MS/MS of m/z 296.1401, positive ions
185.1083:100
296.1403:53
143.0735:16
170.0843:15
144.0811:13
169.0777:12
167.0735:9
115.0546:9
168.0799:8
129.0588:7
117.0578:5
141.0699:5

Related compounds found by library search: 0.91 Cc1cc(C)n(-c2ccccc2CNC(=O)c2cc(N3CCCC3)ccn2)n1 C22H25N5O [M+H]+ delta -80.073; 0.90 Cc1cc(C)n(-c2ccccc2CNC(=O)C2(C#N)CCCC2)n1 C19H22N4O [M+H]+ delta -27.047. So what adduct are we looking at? [M+H]+. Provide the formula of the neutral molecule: C17H17N3O2. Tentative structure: Cc1cc(C)n(-c2ccccc2CNC(=O)c2ccco2)n1. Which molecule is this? N-{[2-(3,5-dimethyl-1H-pyrazol-1-yl)phenyl]methyl}furan-2-carboxamide. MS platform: Bruker timsTOF Pro 2. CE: stepped 20/40/60 eV. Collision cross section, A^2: 165.8.
